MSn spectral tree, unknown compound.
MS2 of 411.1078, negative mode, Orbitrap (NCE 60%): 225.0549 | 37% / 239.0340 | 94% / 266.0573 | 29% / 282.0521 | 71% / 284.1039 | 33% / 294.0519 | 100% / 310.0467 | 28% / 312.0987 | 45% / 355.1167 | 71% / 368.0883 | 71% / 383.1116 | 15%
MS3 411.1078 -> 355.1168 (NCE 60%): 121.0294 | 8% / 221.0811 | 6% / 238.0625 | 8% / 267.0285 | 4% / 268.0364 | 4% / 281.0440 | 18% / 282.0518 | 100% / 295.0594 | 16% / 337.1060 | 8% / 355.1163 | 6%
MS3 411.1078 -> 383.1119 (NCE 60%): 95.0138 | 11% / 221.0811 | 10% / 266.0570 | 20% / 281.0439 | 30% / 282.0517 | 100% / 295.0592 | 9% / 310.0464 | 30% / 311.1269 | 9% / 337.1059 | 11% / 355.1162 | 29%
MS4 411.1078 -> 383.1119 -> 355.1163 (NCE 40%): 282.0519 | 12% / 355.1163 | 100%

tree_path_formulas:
C22H19O8- -(C2O2)-> C20H19O6-
C22H19O8- -(CO)-> C21H19O7- -(CO)-> C20H19O6-
adduct: [M-H]-
formula: C22H20O8
class: Organoheterocyclic compounds > Benzopyrans > 1-benzopyrans
smiles: CC(C)(O)CCc1ccc(O)c2c(=O)c3c(O)c4c(cc3oc12)OC1OC=CC41O
name: Austocystin D
